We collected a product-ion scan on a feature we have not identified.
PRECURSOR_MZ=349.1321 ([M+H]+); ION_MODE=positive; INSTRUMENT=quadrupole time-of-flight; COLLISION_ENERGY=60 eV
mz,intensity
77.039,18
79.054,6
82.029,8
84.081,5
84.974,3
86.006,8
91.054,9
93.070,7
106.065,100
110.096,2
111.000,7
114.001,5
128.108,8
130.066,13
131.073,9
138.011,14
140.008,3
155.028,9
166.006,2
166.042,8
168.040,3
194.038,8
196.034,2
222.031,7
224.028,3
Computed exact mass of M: 348.1241. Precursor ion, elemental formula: C18H22ClN2O3+. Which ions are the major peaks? 194.038 C10H9ClNO+; 166.042 C9H9ClN+; 138.011 C7H5ClN+; 131.073 C9H9N+; 130.066 C9H8N+; 106.065 C7H8N+; 91.054 C7H7+; 77.039 C6H5+. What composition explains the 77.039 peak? C6H5+. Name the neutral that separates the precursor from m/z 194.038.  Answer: C8H13NO2. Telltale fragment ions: 77.039 = phenyl. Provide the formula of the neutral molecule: C18H21ClN2O3. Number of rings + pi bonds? 9. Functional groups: amide; lactam; alcohol; benzene ring; piperidine; pyrrolidine; aryl chloride. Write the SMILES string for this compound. O=C1C(C(=O)N2C3CCC2CC(O)C3)CCN1c1cccc(Cl)c1. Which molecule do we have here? 1-(3-chlorophenyl)-3-{3-hydroxy-8-azabicyclo[3.2.1]octane-8-carbonyl}pyrrolidin-2-one.
